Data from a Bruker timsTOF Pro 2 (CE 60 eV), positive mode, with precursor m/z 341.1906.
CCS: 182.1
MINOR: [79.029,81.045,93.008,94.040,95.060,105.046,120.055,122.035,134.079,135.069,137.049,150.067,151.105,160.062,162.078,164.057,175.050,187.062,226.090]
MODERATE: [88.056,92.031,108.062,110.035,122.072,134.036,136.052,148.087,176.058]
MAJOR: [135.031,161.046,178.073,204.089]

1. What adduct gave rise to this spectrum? [M+H]+
2. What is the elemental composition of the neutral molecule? C15H22F2N6O
3. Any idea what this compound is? 1-tert-butyl-6-[4-(2,2-difluoroethyl)piperazin-1-yl]-1H,4H,5H-pyrazolo[3,4-d]pyrimidin-4-one
4. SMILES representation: CC(C)(C)n1ncc2c(=O)[nH]c(N3CCN(CC(F)F)CC3)nc21
